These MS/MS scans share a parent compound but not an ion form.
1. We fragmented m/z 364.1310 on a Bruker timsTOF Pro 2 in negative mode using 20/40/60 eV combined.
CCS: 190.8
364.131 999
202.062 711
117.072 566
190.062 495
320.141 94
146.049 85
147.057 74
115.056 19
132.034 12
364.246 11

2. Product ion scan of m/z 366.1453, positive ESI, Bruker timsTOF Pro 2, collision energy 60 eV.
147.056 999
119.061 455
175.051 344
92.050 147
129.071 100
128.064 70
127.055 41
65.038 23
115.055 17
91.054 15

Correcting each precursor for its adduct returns 365.1383 from 364.1310 as [M-H]-, 365.1380 from 366.1453 as [M+H]+.
formula: C20H19N3O4
fragments: from the [M+H]+ precursor, 175.051 C9H7N2O2+; 147.056 C8H7N2O+; 129.071 C10H9+; 128.064 C10H8+; 119.061 C7H7N2+
smiles: Cn1c(=O)[nH]c2ccc(C(=O)N3CC(C(=O)O)C(c4ccccc4)C3)cc21
